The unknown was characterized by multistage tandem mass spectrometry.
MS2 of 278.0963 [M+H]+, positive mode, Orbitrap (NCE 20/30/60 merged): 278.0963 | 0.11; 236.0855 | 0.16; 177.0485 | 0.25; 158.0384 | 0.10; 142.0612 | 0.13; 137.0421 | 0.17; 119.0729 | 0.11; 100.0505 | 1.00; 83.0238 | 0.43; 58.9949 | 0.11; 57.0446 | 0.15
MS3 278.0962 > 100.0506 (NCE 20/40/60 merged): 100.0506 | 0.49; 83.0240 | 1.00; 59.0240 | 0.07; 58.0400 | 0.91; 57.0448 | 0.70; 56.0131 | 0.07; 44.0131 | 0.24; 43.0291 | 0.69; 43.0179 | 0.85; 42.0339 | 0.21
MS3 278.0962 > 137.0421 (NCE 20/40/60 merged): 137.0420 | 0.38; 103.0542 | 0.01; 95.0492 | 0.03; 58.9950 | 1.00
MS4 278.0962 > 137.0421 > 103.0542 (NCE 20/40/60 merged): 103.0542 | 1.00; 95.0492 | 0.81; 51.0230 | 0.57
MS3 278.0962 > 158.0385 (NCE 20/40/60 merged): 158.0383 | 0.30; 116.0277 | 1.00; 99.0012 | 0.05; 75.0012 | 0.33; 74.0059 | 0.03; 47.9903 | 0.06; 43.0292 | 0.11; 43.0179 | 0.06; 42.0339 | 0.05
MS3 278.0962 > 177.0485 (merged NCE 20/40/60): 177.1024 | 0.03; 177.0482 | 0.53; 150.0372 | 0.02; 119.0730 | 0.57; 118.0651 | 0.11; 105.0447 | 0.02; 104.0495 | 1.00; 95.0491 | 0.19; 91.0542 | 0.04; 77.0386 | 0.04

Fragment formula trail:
C13H16N3O2S+ -(C10H10OS)-> C3H6N3O+
C13H16N3O2S+ -(C5H7N3O2)-> C8H9S+ -(H2S)-> C8H7+
C13H16N3O2S+ -(C8H8O)-> C5H8N3OS+
C13H16N3O2S+ -(C4H7NO2)-> C9H9N2S+
- Identify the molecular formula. C13H15N3O2S
- What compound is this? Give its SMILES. CC(=O)NC1=NN(C(C)=O)C(C)(c2ccccc2)S1
